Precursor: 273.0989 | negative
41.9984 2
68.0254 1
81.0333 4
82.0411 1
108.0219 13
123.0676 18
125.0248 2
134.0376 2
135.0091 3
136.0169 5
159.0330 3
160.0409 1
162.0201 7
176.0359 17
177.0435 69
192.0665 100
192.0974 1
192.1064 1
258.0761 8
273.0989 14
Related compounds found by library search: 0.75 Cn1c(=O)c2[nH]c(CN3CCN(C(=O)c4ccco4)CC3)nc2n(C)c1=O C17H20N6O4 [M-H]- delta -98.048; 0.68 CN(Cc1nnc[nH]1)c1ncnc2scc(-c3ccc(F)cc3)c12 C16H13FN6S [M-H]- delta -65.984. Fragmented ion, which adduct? [M-H]-. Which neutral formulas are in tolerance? C13H22O2S2 (+0.2 ppm), C9H18F3N2O2P (+1.4 ppm), C13H14N4O3 (-1.5 ppm), C8H14F4N4O2 (+3.2 ppm); 14 CHNOPSFCl formulas within 5 ppm. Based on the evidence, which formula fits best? C13H14N4O3. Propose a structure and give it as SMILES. COc1ccc(O)c(C(=O)N2CCn3cnnc3C2)c1. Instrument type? Orbitrap ID-X. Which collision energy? NCE 20/30/60 merged.
